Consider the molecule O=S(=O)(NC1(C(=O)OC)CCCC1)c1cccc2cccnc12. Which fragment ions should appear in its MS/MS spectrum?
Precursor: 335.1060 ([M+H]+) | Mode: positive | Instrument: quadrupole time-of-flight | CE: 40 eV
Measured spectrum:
MAJOR, >30%: 128.0498 [C9H6N+]	192.0120 [C9H6NO2S+]	176.0170 [C9H6NOS+]
MODERATE, 5-30%: 82.0652 [C5H8N+]	160.0218	83.0729 [C5H9N+]	275.0851 [C14H15N2O2S+]	178.0317
MINOR, <5%: 209.0388 [C9H9N2O2S+]	67.0544 [C5H7+]	95.0490 [C6H7O+]	98.0604 [C5H8NO+]	194.0084	101.0386	178.0132
CCS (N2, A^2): 170.5
